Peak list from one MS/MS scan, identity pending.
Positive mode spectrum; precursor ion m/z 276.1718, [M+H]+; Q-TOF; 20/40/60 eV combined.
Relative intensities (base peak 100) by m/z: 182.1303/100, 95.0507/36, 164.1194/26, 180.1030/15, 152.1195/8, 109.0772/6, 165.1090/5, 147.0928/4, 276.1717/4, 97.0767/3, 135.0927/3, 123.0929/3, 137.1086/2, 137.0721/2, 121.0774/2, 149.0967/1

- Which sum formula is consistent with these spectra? C15H21N3O2
- What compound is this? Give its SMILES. Cc1c(C2OCCC2NC(=O)C=C2CCC2)cnn1C
